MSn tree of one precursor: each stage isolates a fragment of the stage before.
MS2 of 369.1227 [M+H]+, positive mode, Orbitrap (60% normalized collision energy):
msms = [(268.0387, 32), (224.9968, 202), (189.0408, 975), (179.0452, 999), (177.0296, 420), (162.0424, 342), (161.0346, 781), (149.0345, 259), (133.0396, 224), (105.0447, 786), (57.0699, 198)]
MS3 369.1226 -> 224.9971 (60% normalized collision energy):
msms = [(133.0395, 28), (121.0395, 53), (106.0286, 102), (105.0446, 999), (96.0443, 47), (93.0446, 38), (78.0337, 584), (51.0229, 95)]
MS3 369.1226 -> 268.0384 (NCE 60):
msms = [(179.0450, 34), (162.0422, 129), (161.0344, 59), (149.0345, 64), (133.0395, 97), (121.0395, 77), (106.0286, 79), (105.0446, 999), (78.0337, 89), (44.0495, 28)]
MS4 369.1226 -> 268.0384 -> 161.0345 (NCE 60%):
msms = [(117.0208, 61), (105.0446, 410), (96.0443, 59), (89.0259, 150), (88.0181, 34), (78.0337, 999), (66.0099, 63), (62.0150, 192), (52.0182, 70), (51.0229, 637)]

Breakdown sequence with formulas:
C15H21N4O5S+ -(C7H16N2O)-> C8H5N2O4S+
C15H21N4O5S+ -(C5H11NO)-> C10H10N3O4S+ -(C2H5NO2S)-> C8H5N2O2+
{"formula": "C15H20N4O5S", "name": "N-tert-butyl-2-(2,3-dioxo-1,2,3,4-tetrahydroquinoxaline-6-sulfonamido)propanamide", "smiles": "CC(NS(=O)(=O)c1ccc2[nH]c(=O)c(=O)[nH]c2c1)C(=O)NC(C)(C)C"}
